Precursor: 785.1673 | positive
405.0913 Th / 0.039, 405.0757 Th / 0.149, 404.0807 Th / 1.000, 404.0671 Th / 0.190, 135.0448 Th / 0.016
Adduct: [2M+Na]+
Formula: C18H15N5O3S
Instrument: Bruker timsTOF Pro 2
Collision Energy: 20/40/60 eV combined
Ccs: 262.2
